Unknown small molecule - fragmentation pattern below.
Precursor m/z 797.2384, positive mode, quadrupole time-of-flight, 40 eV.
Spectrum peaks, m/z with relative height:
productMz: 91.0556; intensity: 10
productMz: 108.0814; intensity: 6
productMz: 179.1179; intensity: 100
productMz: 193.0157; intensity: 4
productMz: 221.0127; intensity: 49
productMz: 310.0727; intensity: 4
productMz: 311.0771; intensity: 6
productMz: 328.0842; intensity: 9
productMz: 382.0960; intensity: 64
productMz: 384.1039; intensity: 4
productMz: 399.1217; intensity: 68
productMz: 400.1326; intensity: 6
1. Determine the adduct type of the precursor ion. [2M+H]+
2. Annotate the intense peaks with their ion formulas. 399.1217 C20H20ClN4O3+, 382.0960 C20H17ClN3O3+, 179.1179 C10H15N2O+, 108.0814 C7H10N+, 91.0556 C7H7+
3. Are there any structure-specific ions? 91.0556 = benzyl/tropylium
4. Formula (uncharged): C20H19ClN4O3
5. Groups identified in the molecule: amide, benzene ring, pyrimidine, aryl chloride
6. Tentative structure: NC(=O)CCN(Cc1ccccc1)C(=O)Cn1cnc2cc(Cl)ccc2c1=O
7. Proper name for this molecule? 3-[N-benzyl-2-(7-chloro-4-oxo-3,4-dihydroquinazolin-3-yl)acetamido]propanamide
